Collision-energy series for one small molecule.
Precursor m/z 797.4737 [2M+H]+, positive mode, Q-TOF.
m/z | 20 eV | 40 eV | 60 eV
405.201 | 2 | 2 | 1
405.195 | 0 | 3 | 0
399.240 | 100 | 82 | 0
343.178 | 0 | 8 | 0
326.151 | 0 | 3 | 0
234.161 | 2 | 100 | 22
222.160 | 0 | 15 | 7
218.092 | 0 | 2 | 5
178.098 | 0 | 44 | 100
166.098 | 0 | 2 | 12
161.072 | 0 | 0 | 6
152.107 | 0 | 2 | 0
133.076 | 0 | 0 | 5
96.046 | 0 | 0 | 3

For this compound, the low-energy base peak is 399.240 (C22H31N4O3+) and the high-energy base peak is 178.098 (C9H12N3O+).
Which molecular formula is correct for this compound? C22H30N4O3
Which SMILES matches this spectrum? Cc1ccccc1OCC(=O)NCC1CC(=O)N(C(C)(C)C)C1c1cnn(C)c1
